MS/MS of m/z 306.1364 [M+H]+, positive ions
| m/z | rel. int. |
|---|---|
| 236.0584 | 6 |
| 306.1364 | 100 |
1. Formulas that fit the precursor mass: C16H20ClN3O (-1.2 ppm), C13H23NO5S (-1.9 ppm), C11H17F2N5O3 (-2.7 ppm); 14 CHNOPSFCl formulas within 5 ppm
2. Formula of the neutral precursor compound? C16H20ClN3O
3. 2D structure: Cc1c(Cl)cccc1-n1ccnc(NCCC(C)C)c1=O
4. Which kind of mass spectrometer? Orbitrap ID-X
5. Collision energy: 20% (normalized)
